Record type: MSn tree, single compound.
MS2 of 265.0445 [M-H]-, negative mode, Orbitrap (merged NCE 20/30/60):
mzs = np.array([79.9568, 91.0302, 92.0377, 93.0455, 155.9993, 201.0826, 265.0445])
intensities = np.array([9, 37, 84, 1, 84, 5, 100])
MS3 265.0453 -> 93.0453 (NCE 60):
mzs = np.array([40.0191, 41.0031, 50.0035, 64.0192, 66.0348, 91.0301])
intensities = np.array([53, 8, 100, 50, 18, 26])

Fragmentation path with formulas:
C12H10FN2O2S- -(C7H5FO2S)-> C5H5N2-
Question: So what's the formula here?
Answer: C12H11FN2O2S
Question: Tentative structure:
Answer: O=S(=O)(Cc1ccc(F)cc1)Nc1cccnc1
